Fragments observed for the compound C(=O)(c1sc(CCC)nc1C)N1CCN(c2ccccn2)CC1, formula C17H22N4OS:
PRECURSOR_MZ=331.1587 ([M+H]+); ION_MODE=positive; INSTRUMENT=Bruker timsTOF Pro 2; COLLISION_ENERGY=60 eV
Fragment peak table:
strong (>30%): 140.0537 [C7H10NS+] 70.9953
medium (5-30%): 168.0481 [C8H10NOS+] 111.9952
weak (<5%): 109.0765 [C6H9N2+] 139.9906 81.0447 [C4H5N2+] 84.9844 70.0653 [C4H8N+] 99.0277
Ion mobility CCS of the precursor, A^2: 179.0
